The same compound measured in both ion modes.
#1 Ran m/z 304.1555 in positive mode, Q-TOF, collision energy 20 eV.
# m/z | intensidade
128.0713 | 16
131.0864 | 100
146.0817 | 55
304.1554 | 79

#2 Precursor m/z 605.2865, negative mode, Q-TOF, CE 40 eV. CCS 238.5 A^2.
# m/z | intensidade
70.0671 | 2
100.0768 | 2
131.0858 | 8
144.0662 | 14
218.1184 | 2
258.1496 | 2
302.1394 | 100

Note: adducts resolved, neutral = 303.1482 from 304.1555 as [M+H]+, 303.1469 from 605.2865 as [2M-H]-.
- Provide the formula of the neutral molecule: C17H21NO4
- Product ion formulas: from the [M+H]+ precursor, 146.0817 C6H12NO3+; 131.0864 C10H11+; 128.0713 C6H10NO2+
- Proposed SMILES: O=C(O)CC1CN(C(=O)C2CCCc3ccccc32)CCO1
- What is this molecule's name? 2-[4-(1,2,3,4-tetrahydronaphthalene-1-carbonyl)morpholin-2-yl]acetic acid
